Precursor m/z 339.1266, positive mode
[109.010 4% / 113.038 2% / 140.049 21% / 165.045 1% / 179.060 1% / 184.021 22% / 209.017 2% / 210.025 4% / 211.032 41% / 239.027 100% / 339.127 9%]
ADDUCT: [M+H]+
CANDIDATE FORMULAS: C15H16F2N4O3 (+0.8 ppm), C17H20ClFN2O2 (-1.2 ppm), C18H18N4OS (-2.4 ppm), C19H19N2O2P (+2.7 ppm), C19H24Cl2O (-3.2 ppm); 36 CHNOPSFCl formulas within 5 ppm
FORMULA: C18H18N4OS
FRAGMENTS: 239.027 C13H7N2OS+, 211.032 C12H7N2S+, 210.025 C12H6N2S+
SMILES: CN1CCN(C(=O)c2cccnc2-c2nc3ccccc3s2)CC1
INSTRUMENT: Orbitrap ID-X, MSn scans merged into one pseudo-MS2
COLLISION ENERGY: stepped or merged NCE 15/20/40/60
